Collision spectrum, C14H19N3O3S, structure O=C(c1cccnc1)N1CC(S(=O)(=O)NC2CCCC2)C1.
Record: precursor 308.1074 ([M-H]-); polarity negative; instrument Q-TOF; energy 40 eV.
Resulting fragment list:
dominant (>30%): 78.0351, 148.0432
intermediate (5-30%): 63.9615, 64.9699, 110.0967, 121.0421, 147.0557, 160.0627, 161.0715, 244.1448
minor (<5%): 92.0492, 104.0499, 120.0466
Collision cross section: 174.9
